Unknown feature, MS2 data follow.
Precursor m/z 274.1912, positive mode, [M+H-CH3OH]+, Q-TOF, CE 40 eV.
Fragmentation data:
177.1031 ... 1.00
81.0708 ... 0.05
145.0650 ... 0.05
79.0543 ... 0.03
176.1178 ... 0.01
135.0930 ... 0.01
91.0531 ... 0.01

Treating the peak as [M+H-CH3OH]+ leaves a neutral of 274.1912 + 31.0189 = 305.2101 Da.
Within 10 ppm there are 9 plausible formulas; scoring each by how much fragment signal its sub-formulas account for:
C17H27N3O2 -0.6 ppm, 100%
C14H28FN3O3 -4.4 ppm, 94%
C10H24FN9O +4.4 ppm, 14%
C15H32NO3P -6.0 ppm, 95%
C16H32ClNO2 -6.6 ppm, 91%
Most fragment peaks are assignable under C17H27N3O2, so it is kept (-0.6 ppm, RDBE 6).
Annotated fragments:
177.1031 C10H13N2O+, loss of C6H11N
81.0708 C6H9+, loss of C10H15N3O
Interpreted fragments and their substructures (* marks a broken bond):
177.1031 *C(=O)c1cc(C2CCCCC2)n[nH]1
81.0708 *C1CCCCC1
In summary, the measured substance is COC1CCC(NC(=O)c2cc(C3CCCCC3)n[nH]2)CC1, of composition C17H27N3O2.
Stereo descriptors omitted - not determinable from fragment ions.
